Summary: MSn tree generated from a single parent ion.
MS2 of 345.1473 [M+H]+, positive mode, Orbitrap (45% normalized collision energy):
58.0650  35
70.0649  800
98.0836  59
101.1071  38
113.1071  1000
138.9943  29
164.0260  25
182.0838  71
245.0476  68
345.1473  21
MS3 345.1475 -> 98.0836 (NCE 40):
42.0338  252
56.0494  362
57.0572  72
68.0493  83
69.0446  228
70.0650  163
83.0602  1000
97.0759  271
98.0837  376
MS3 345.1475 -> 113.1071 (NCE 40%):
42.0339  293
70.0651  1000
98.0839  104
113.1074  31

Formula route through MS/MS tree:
C18H22ClN4O+ -(C13H12ClN2O)-> C5H10N2+
C18H22ClN4O+ -(C12H9ClN2O)-> C6H13N2+
Formula	C18H21ClN4O
Smiles	CN1CCN(CC(C#N)Cc2cc(-c3ccccc3Cl)on2)CC1
